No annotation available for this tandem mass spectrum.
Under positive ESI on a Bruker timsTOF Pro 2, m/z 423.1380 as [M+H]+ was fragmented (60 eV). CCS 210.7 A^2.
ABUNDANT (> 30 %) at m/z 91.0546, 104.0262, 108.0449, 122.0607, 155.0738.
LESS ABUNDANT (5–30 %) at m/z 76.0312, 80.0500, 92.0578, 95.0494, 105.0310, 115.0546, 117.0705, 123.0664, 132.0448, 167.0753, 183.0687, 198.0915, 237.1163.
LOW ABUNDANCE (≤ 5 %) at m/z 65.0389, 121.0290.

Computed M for [M+H]+: 423.1380 - 1.0073 = 422.1307
Mass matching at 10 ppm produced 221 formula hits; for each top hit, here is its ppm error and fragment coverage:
C16H22N8O2S2 0.0 ppm, 100%
C12H19FN8O8 -0.6 ppm, 100%
C21H16F2N6O2 +1.1 ppm, 100%
C23H22N2O4S +1.6 ppm, 100%
C18H17F3N6O3 -1.7 ppm, 100%
Same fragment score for C23H22N2O4S and C16H22N8O2S2; reported formula C23H22N2O4S (error +1.6 ppm, RDBE 14).
Explaining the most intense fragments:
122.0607 C7H8NO+, loss of C16H15NO3S
117.0705 C9H9+, loss of C14H14N2O4S
108.0449 C6H6NO+, loss of C17H17NO3S
104.0262 C7H4O+, loss of C16H19N2O3S
95.0494 C6H7O+, loss of C17H16N2O3S
91.0546 C7H7+, loss of C16H16N2O4S; benzyl/tropylium
76.0312 C6H4+, loss of C17H19N2O4S
Substructure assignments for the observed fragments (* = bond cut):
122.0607 *Nc1ccc(OC)cc1
117.0705 *CC(C*)c1ccccc1
108.0449 *Nc1ccc(O*)cc1
104.0262 *C(=O)c1ccc(*)cc1
Top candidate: N-(4-methoxyphenyl)-4-(3-phenylazetidine-1-carbonyl)benzene-1-sulfonamide, C23H22N2O4S, SMILES S(=O)(=O)(Nc1ccc(OC)cc1)c1ccc(C(=O)N2CC(c3ccccc3)C2)cc1
